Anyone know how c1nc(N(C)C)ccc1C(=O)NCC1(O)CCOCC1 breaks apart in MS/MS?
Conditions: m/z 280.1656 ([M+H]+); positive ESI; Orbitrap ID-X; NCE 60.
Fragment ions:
- +++ (over 30%): 149.0708
- ++ (5 to 30%): 94.0649,121.0759,122.0836,123.0914,135.0551,151.0864,166.0974,176.0818,232.1445
- + (up to 5%): 80.0493,139.0865
